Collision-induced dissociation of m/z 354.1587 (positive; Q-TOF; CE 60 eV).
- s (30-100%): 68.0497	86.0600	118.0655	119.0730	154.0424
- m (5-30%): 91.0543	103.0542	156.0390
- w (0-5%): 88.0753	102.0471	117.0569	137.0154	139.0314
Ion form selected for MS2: [M+H]+. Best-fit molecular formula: C17H24ClN3O3. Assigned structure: Clc1cccc(C(CNC(=O)C2CC(O)CN2)N2CCOCC2)c1.
